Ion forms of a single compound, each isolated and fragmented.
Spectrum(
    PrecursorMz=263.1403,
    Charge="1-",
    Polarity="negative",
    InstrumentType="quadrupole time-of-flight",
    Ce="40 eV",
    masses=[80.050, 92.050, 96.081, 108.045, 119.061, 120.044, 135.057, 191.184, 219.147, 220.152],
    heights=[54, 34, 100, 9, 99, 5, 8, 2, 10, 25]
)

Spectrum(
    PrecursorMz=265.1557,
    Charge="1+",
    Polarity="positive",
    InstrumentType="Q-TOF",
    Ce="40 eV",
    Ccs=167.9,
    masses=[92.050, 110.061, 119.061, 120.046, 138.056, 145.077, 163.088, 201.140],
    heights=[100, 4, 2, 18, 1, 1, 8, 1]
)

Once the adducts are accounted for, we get 264.1476 from 263.1403 as [M-H]-, 264.1484 from 265.1557 as [M+H]+.
Formula	C14H20N2O3
Fragments	from the [M+H]+ precursor, 163.088 C9H11N2O+, 120.046 C7H6NO+, 110.061 C6H8NO+, 92.050 C6H6N+
Smiles	Cc1cccc(C(=O)NC(CC(C)(C)C)C(=O)O)n1
